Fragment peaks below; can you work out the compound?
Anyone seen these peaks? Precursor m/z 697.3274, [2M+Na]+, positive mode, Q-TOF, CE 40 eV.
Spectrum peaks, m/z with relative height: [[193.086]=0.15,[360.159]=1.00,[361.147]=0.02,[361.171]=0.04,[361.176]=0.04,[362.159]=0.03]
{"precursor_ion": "C36H48F2N2NaO8+", "fragments": "360.159 C18H24FNNaO4+; 193.086 C11H13O3+", "formula": "C18H24FNO4", "rdbe": "7", "groups": "carboxylic acid, amide, benzene ring, aryl fluoride", "smiles": "CC(C)CC(C)(CC(=O)O)C(=O)N1CCOc2cc(F)ccc2C1"}
